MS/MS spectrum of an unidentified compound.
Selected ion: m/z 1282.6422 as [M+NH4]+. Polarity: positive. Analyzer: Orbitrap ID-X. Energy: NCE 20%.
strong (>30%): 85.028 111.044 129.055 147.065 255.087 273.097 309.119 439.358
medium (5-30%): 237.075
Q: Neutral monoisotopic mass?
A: 1264.6088
Q: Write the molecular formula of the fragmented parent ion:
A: C60H100NO28+
Q: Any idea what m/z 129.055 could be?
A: C6H9O3+
Q: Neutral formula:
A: C60H96O28
Q: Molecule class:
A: Prenol lipids / Terpene glycosides
Q: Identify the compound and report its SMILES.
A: CC1OC(OC2C(CO)OC(OCC3OC(OC(=O)C45CCC(C)(C)CC4C4=CCC6C7(C)CCC(OC8OC(C(=O)O)C(O)C(OC9OC(CO)C(O)C(O)C9O)C8O)C(C)(C)C7CCC6(C)C4(C)CC5)C(O)C(O)C3O)C(O)C2O)C(O)C(O)C1O
